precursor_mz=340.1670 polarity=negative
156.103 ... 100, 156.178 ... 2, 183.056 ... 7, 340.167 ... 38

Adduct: [M-H]-. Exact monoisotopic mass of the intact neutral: 341.1739. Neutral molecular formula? C19H23N3O3. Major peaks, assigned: 183.056 C11H7N2O-, 156.103 C8H14NO2-. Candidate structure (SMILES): O=C(O)CCC1CCCN(C(=O)Cc2ccc(-n3cccn3)cc2)C1. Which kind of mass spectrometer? Bruker timsTOF Pro 2. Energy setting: 20 eV. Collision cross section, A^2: 181.0.
